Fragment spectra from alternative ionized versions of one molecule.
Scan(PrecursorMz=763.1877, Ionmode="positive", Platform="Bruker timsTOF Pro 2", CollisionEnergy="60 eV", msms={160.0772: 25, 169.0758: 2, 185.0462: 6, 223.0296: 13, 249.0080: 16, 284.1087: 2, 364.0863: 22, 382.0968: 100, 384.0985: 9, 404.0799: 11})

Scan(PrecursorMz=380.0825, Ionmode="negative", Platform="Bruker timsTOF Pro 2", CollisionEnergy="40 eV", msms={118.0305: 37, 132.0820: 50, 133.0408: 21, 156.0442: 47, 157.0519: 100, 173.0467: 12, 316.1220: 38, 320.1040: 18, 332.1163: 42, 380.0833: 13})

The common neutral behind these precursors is 381.0902 from 763.1877 as [2M+H]+; 381.0898 from 380.0825 as [M-H]-.
Formula	C18H15N5O3S
Fragments	from the [M-H]- precursor, 316.1220 C18H14N5O-; 157.0519 C8H5N4-; 132.0820 C9H10N-; 118.0305 C7H4NO-
Smiles	CC1Cc2ccccc2N1C(=O)c1nc2n(n1)-c1ccccc1S(=O)(=O)N2
